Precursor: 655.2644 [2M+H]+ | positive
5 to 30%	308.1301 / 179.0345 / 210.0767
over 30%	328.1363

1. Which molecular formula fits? C16H19F2NO4
2. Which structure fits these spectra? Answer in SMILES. CN(C(=O)c1ccc(OCC(=O)O)cc1)C1CCC(F)(F)CC1
3. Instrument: Bruker timsTOF Pro 2
4. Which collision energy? stepped 20/40/60 eV
5. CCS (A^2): 249.9
